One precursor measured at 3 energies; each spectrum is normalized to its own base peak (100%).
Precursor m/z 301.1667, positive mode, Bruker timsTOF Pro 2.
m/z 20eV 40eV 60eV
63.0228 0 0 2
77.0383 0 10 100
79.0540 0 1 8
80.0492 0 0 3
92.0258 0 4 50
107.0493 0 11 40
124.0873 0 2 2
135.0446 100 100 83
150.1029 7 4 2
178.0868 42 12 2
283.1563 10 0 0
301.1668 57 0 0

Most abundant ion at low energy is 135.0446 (C8H7O2+); at high energy it is 77.0383 (C6H5+).
Question: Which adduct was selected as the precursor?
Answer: [M+H]+
Question: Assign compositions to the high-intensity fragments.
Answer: 178.0868 C10H12NO2+, 135.0446 C8H7O2+, 107.0493 C7H7O+, 77.0383 C6H5+
Question: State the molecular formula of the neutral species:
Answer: C16H20N4O2
Question: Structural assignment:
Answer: COc1ccc(C(=O)NCCNc2nc(C)cnc2C)cc1
